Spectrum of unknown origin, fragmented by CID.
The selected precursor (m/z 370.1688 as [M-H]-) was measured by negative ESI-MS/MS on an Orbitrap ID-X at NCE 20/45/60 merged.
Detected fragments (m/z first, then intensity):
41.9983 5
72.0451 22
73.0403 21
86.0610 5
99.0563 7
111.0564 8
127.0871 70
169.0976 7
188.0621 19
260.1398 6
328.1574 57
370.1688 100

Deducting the [M-H]- adduct from the precursor gives 370.1688 + 1.0073 = 371.1761 Da.
26 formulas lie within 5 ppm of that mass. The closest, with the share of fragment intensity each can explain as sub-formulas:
C13H30ClN5O3S +0.8 ppm, 100%
C19H22FN5O2 +0.9 ppm, 100%
C12H30N5O4PS +1.3 ppm, 100%
Result: C19H22FN5O2 (+0.9 ppm, RDBE 11). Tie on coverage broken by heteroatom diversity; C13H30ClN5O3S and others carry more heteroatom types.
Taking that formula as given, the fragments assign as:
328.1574 C17H19FN5O-, loss of ketene (C2H2O)
188.0621 C10H7FN3-, loss of C9H14N2O2
127.0871 C6H11N2O-, loss of C13H10FN3O
111.0564 C5H7N2O-, loss of C14H14FN3O
99.0563 C4H7N2O-, loss of C15H14FN3O
73.0403 C2H5N2O-, loss of C17H16FN3O
72.0451 C3H6NO-, loss of C16H15FN4O
What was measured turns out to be CC(=O)NCC(=O)NC1CCN(c2ccc(-c3cccc(F)c3)nn2)CC1, i.e. C19H22FN5O2.
